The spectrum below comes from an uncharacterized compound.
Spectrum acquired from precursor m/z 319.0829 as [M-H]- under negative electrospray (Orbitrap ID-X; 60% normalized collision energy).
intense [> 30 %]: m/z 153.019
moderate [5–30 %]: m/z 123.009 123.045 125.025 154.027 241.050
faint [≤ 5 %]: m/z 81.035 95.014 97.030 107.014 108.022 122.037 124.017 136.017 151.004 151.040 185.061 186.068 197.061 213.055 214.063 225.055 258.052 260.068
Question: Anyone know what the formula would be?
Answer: C16H16O7
Question: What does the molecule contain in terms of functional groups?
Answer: carboxylic acid; phenol; alcohol; methoxy; benzene ring
Question: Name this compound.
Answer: barceloneic acid A
Question: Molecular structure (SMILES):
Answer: COc1cc(O)c(Oc2cc(C)cc(O)c2C(=O)O)c(CO)c1
